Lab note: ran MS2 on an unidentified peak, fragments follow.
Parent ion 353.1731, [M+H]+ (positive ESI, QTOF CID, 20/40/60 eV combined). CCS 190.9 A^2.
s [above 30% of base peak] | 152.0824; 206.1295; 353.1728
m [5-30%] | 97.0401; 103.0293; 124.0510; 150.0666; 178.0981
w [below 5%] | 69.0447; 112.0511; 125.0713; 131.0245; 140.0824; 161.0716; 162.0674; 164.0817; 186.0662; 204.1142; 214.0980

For [M+H]+ the neutral molecule weighs 353.1731 - 1.0073 = 352.1658.
Q: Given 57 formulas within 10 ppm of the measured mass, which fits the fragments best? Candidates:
C15H21FN6O3 -0.3 ppm, 100%
C16H25N4O3P -1.7 ppm, 100%
C18H20N6O2 +3.0 ppm, 100%
C13H21ClN10 +5.4 ppm, 100%
C17H24N2O6 +6.8 ppm, 100%
Fragment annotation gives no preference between C18H20N6O2 and C13H21ClN10; C18H20N6O2 is the formula (+3.0 ppm, RDBE 12).
Peak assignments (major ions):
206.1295 C11H16N3O+, loss of C7H5N3O
178.0981 C9H12N3O+, loss of C9H9N3O
152.0824 C7H10N3O+, loss of C11H11N3O
150.0666 C7H8N3O+, loss of C11H13N3O
124.0510 C5H6N3O+, loss of C13H15N3O
103.0293 C6H3N2+, loss of C12H18N4O2
97.0401 C4H5N2O+, loss of C14H16N4O
Which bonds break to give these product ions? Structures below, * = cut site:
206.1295 *C1CCN(c2nccn(CC)c2=O)CC1
103.0293 *c1ccc(C#N)cn1
97.0401 *c1nccn(*)c1=O
The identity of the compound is CCn1ccnc(N2CCC(NC(=O)c3ccc(C#N)cn3)CC2)c1=O, formula C18H20N6O2.
